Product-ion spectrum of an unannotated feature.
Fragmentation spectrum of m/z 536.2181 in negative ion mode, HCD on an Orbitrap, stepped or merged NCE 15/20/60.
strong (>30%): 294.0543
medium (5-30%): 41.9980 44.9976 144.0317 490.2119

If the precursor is [M+HCOO]-, then M = 536.2181 - 44.9982 = 491.2199 Da.
Accurate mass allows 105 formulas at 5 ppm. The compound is C23H33N5O5S (-0.7 ppm, 10 rings plus double bonds).
Major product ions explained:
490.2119 C23H32N5O5S-, loss of formic acid from the adduct (CH2O2)
294.0543 C12H12N3O4S-, loss of C12H22N2O3
41.9980 CNO-, loss of C23H34N4O6S; cyanate
Observed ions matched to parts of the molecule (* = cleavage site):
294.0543 *c1nnc(-c2ccc(S(=O)(=O)N3CCOCC3)cc2)o1
To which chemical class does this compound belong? Benzenesulfonamides
Top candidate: N-[3-(AZEPAN-1-YL)BUTYL]-5-[4-(MORPHOLINE-4-SULFONYL)PHENYL]-1,3,4-OXADIAZOLE-2-CARBOXAMIDE, C23H33N5O5S, SMILES CC(CCNC(=O)c1nnc(-c2ccc(S(=O)(=O)N3CCOCC3)cc2)o1)N1CCCCCC1
